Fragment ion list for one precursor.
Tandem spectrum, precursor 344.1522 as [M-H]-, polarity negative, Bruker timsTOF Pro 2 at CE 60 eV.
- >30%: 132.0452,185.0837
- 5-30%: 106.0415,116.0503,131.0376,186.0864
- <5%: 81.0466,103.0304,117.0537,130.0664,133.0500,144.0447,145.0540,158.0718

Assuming [M-H]-, what neutral mass results? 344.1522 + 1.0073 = 345.1595 Da.
Of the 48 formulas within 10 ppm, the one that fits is C20H19N5O (+1.5 ppm, RDBE 14).
With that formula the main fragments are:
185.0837 C10H9N4-, loss of C10H9NO
132.0452 C8H6NO-, loss of C12H12N4
116.0503 C8H6N-, loss of C12H12N4O
106.0415 C5H4N3-, loss of C15H14N2O
Substructures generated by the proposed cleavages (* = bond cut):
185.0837 *Nc1cc(C)nc(-c2ccncc2)n1
132.0452 *N1C(=O)Cc2ccccc21
106.0415 *Nc1cc(C)nc(*)n1
Best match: 1-(2-{[6-methyl-2-(pyridin-4-yl)pyrimidin-4-yl]amino}ethyl)-2,3-dihydro-1H-indol-2-one (C20H19N5O), SMILES Cc1cc(NCCN2C(=O)Cc3ccccc32)nc(-c2ccncc2)n1
